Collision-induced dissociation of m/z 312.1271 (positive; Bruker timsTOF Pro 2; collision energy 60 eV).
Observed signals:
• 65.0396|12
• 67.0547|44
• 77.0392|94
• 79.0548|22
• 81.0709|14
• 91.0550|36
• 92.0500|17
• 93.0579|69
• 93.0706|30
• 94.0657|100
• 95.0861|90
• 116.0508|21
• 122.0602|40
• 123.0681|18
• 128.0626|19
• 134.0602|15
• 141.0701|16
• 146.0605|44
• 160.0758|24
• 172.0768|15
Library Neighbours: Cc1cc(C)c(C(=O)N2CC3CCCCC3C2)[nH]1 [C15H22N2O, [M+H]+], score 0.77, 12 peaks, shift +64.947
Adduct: [M+H-H2O]+
Formula: C15H23NO5S
Precursor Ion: C15H22NO4S+
Fragments: 122.0602 C7H8NO+; 95.0861 C7H11+; 94.0657 C6H8N+; 93.0706 C7H9+; 93.0579 C6H7N+; 91.0550 C7H7+; 77.0392 C6H5+; 67.0547 C5H7+
Diagnostic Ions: 91.0550 = benzyl/tropylium; 77.0392 = phenyl
Smiles: C1CCCC1C(CS(=O)(=O)Nc1c(O)cccc1CO)OC
